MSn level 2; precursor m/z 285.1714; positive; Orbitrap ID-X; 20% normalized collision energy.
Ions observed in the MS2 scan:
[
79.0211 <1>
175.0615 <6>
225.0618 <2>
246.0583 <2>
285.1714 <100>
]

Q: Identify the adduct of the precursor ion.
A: [M+H]+
Q: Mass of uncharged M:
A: 284.1637
Q: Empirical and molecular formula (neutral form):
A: C16H20N4O
Q: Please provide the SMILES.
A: N#Cc1ncc2cc(CO)n(CCC3CCCCC3)c2n1
Q: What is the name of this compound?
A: 7-(2-cyclohexylethyl)-6-(hydroxymethyl)-7H-pyrrolo[2,3-d]pyrimidine-2-carbonitrile
